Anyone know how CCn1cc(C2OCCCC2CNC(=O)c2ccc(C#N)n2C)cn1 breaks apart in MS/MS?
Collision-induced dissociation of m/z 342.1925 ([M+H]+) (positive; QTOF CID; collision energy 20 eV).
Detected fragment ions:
97.067 7 C6H9O+
109.077 2 C6H9N2+
133.041 9 C7H5N2O+
149.108 13 C9H13N2+
162.067 2 C8H8N3O+
175.124 5 C11H15N2+
181.134 100 C10H17N2O+
193.135 67 C11H17N2O+
342.194 7 C18H24N5O2+
CCS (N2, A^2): 191.0
